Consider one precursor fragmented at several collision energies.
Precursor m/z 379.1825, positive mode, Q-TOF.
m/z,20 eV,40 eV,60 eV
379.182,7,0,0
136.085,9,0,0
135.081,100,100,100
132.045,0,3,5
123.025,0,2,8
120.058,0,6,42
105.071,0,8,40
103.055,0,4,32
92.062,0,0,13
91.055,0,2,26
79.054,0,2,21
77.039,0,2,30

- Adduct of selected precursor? [M+H]+
- What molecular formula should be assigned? C23H23FN2O2
- Give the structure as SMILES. COc1cc(CNCc2cccc(NC(=O)c3ccc(F)cc3)c2)ccc1C
- Name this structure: 4-fluoro-N-[3-({[(3-methoxy-4-methylphenyl)methyl]amino}methyl)phenyl]benzamide
